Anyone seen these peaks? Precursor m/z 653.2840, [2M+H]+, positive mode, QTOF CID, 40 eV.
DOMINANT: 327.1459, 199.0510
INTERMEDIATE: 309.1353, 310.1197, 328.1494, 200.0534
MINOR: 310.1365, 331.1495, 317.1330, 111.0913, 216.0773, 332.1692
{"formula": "C17H18N4O3", "fragments": "327.1459 C17H19N4O3+; 310.1197 C17H16N3O3+; 309.1353 C17H17N4O2+; 199.0510 C11H7N2O2+", "rdbe": "11", "name": "N-(2-methyl-6-oxopiperidin-3-yl)-3-(pyrazin-2-yloxy)benzamide", "smiles": "CC1NC(=O)CCC1NC(=O)c1cccc(Oc2cnccn2)c1"}
